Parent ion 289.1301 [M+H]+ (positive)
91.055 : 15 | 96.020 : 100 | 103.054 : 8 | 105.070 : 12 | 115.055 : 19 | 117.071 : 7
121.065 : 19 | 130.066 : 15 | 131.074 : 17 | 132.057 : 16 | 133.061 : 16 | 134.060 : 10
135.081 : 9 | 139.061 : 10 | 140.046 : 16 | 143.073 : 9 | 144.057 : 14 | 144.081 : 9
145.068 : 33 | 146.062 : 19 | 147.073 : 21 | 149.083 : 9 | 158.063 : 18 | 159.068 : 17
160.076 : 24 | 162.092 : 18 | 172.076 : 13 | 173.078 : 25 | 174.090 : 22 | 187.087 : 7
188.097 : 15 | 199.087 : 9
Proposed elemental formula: C14H16N4O3. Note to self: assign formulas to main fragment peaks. 162.092 C10H12NO+, 160.076 C10H10NO+, 146.062 C9H8NO+, 140.046 C5H6N3O2+, 131.074 C9H9N+, 121.065 C8H9O+, 115.055 C9H7+, 96.020 C3H2N3O+. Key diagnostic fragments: 91.055 = benzyl/tropylium. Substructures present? amide, methoxy, benzene ring, morpholine. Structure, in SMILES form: COc1cccc(C2CN(C(=O)c3c[nH]nn3)CCO2)c1. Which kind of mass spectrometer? Bruker timsTOF Pro 2. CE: 40 eV. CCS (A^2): 243.8.
